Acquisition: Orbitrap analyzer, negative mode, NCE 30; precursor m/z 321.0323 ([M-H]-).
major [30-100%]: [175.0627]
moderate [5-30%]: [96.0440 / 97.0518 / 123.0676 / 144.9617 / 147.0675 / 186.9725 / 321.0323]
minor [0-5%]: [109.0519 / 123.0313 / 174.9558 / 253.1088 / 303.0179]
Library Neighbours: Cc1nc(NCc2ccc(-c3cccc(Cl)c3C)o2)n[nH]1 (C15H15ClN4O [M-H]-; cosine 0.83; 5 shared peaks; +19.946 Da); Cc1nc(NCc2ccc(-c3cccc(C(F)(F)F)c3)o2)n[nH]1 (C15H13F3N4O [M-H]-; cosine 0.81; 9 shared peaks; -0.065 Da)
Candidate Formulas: C10H13ClFN4O3P (-0.6 ppm), C9H9ClF2N6O3 (+0.9 ppm), C11H13Cl2FN4O2 (-1.2 ppm), C14H12Cl2N4O (+2.4 ppm), C13H11F4O3P (+4.3 ppm); 51 CHNOPSFCl formulas within 5 ppm
Formula: C14H12Cl2N4O
Fragments: 175.0627 C8H7N4O-; 147.0675 C7H7N4-; 144.9617 C6H3Cl2-; 97.0518 C3H5N4-; 96.0440 C3H4N4-
Groups: benzene ring, furan, aryl chloride
Smiles: C(Nc1n[nH]c(C)n1)c1ccc(-c2cc(Cl)cc(Cl)c2)o1
